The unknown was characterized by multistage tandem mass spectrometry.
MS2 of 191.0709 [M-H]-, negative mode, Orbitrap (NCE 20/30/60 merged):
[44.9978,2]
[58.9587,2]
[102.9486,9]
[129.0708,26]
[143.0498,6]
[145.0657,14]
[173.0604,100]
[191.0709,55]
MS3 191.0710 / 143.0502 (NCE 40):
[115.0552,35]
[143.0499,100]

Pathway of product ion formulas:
C11H11O3-, minus CH4O2 gives C10H7O-
- Assigned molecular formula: C11H12O3
- Name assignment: 2-hydroxy-1,2,3,4-tetrahydronaphthalene-2-carboxylic acid
- Enter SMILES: C1c2ccccc2CCC1(O)C(=O)O
